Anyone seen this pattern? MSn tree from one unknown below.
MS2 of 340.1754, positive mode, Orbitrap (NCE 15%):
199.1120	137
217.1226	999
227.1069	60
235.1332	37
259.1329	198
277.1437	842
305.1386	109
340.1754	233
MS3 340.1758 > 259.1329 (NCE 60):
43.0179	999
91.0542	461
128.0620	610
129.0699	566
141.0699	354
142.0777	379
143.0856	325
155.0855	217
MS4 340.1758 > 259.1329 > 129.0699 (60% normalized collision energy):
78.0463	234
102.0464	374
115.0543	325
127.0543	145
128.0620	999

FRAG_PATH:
C17H26NO6+ -(CH7NO3)-> C16H19O3+ -(C6H10O3)-> C10H9+
ADDUCT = [M+NH4]+
FORMULA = C17H22O6
CLASS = Lipids and lipid-like molecules > Prenol lipids > Terpene lactones
SMILES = C=C1CCC2C(OC(=O)C2(O)COC(C)=O)C2C(=C)C(O)CC12
NAME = Solstitialin A 13-acetate
